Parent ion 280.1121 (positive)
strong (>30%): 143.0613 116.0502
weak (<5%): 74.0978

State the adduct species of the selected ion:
[M+H]+
Assigned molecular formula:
C13H17N3O2S
Give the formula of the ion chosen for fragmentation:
C13H18N3O2S+
m/z 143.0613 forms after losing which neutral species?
C4H11NO2S
RDB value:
7
Putative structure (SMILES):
c1ccc2cccnc2c1NS(=O)(=O)N(CC)CC
Which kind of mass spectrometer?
Bruker timsTOF Pro 2
Collision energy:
40 eV
CCS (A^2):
158.6
